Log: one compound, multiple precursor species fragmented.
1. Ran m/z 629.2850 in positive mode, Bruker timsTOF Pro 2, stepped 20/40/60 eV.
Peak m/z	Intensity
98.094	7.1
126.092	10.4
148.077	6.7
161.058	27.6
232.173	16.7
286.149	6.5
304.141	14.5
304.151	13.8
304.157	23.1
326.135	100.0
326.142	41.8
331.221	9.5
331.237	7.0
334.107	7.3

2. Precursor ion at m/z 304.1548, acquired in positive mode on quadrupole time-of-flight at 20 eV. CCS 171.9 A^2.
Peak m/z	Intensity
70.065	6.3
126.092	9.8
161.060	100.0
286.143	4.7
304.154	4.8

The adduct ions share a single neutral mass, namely 303.1479 from 629.2850 as [2M+Na]+, 303.1475 from 304.1548 as [M+H]+.
Formula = C17H21NO4
Fragments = from the [2M+Na]+ precursor, 326.135 C17H21NNaO4+; 161.058 C8H10NaO2+; 148.077 C9H10NO+; 126.092 C7H12NO+
Smiles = CC(CN(C(=O)c1ccc2c(c1)CCOC2)C1CC1)C(=O)O
